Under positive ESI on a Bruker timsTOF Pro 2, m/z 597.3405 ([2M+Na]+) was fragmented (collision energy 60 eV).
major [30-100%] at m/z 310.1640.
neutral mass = 287.1746
formula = C15H21N5O
